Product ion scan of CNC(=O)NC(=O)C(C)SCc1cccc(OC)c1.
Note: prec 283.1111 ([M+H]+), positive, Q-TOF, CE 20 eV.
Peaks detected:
> 30 %: m/z 121.065 [C8H9O+]
5–30 %: m/z 147.081 181.069 [C10H13OS+] 209.064 [C11H13O2S+]
≤ 5 %: m/z 91.055 [C7H7+]
